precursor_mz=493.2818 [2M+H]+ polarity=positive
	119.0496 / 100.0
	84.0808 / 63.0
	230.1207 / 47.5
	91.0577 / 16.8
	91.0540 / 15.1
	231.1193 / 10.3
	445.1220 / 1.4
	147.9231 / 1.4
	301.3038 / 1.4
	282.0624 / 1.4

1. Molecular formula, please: C14H18N2O2
2. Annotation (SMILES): NC1CCN(C(=O)C2Cc3ccccc3O2)CC1
3. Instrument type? Bruker timsTOF Pro 2
4. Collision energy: 60 eV
5. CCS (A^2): 270.9
